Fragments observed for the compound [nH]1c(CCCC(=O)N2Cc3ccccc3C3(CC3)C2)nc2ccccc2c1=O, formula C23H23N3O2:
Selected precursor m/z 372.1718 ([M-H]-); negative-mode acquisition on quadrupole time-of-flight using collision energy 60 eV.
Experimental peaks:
intense [30-100%] | 159.056 [C9H7N2O-]
moderate [5-30%] | 171.056 [C10H7N2O-], 141.046 [C9H5N2-]
faint [0-5%] | 117.046 [C7H5N2-]
Collision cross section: 192.4
